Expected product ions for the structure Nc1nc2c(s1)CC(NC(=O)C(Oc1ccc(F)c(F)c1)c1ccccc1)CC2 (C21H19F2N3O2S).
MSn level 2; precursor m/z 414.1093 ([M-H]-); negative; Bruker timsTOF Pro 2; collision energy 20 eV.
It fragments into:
#MZ	intensity
113.0207	27.4
129.0154	19.9
151.0341	4.3
194.0392	25.2
194.0480	4.1
219.0616	7.3
246.0868	3.4
262.0667	3.6
280.0723	100.0
414.1100	16.7
